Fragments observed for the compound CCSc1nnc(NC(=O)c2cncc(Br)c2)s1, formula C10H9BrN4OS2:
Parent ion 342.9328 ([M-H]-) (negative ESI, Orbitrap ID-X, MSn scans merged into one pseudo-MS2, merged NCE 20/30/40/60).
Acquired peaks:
41.9983 / 10 (CNO-)
78.9188 / 84 (Br-)
155.9453 / 3 (C5H3BrN-)
180.9404 / 9 (C6H2BrN2-)
223.9463 / 100
342.9322 / 12 (C10H8BrN4OS2-)
